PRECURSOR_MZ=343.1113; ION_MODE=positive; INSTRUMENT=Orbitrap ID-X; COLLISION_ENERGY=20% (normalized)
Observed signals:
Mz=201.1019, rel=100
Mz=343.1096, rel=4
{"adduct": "[M+H]+", "candidate_formulas": "C18H18N2O3S (+0.6 ppm), C11H18N8OS2 (-1.4 ppm), C13H25Cl2N2O2P (+2.8 ppm), C12H19N6O2PS (+3.6 ppm); 45 CHNOPSFCl formulas within 5 ppm", "formula": "C18H18N2O3S", "fragments": "201.1019 C12H13N2O+", "rdbe": "11", "smiles": "Cc1c(CS(=O)(=O)c2ccccc2)c(=O)n(-c2ccccc2)n1C"}
